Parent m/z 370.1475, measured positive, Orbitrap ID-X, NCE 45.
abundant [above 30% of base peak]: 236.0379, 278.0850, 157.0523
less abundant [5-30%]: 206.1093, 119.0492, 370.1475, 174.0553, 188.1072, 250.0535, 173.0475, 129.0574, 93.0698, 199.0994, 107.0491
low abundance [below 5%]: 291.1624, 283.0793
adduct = [M+H]+
neutral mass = 369.1399
precursor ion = C21H24NO3S+
fragments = 278.0850 C14H16NO3S+; 250.0535 C12H12NO3S+; 236.0379 C11H10NO3S+; 206.1093 C16H14+; 188.1072 C12H14NO+
formula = C21H23NO3S
rdbe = 11
class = Stilbenes
groups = lactam, sulfone, benzene ring
smiles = c1cc(C2=C(c3ccc(C)cc3)C(=O)N(CCC)C2)ccc1S(C)(=O)=O
name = Imrecoxib
